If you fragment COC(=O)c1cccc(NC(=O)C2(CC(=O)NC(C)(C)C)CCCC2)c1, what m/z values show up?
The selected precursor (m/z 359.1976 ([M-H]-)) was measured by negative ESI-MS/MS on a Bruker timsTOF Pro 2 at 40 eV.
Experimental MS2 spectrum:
m/e,rel_int
150.0560,1.00
135.0325,0.48
91.0435,0.27
208.1348,0.05
